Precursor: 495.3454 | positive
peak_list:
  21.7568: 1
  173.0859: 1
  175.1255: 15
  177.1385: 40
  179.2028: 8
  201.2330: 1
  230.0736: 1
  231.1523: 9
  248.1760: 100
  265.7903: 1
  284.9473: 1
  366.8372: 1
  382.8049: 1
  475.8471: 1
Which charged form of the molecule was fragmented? [2M+H]+
Formula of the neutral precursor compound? C14H21N3O
Precursor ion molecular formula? C28H43N6O2+
Which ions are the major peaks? 248.1760 C14H22N3O+; 177.1385 C11H17N2+
Give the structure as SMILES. CC1CN(C)c2ccccc2N(C(=O)C(C)N)C1
Which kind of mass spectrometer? Bruker timsTOF Pro 2
Energy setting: 40 eV
Collision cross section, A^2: 219.7
